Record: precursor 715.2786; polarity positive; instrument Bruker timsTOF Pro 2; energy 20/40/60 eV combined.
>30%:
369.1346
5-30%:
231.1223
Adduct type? [2M+Na]+. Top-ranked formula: C17H19FN4O3.
